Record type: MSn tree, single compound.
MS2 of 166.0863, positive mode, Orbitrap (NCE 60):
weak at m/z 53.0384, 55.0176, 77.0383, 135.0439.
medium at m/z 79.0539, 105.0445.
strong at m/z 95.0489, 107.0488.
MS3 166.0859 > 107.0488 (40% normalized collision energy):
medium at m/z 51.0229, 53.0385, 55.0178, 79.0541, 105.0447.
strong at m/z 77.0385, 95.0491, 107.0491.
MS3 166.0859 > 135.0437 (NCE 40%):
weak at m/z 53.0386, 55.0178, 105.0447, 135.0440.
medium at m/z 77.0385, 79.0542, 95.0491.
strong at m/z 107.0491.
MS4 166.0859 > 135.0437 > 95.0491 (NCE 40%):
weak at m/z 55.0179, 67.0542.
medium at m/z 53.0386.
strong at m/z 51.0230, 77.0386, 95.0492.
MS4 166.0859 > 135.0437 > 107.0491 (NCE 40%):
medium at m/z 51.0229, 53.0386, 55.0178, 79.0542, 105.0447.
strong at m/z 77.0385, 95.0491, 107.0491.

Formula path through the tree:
C9H12NO2+ -(C2H5NO)-> C7H7O+
C9H12NO2+ -(CH5N)-> C8H7O2+ -(C2O)-> C6H7O+
C9H12NO2+ -(CH5N)-> C8H7O2+ -(CO)-> C7H7O+
1. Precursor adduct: [M+H]+
2. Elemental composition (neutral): C9H11NO2
3. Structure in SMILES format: CNCc1ccc(C(=O)O)cc1
